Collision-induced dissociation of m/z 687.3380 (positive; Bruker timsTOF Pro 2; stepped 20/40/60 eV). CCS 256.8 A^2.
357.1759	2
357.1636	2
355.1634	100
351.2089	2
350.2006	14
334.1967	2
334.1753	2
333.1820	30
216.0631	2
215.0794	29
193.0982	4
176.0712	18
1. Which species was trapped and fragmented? [2M+Na]+
2. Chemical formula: C18H24N2O4
3. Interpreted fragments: 355.1634 C18H24N2NaO4+, 215.0794 C10H12N2NaO2+, 176.0712 C10H10NO2+
4. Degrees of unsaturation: 8
5. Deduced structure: c1cc(NC(C)=O)c(C)c(C(=O)NC2(CC(=O)O)CCCCC2)c1
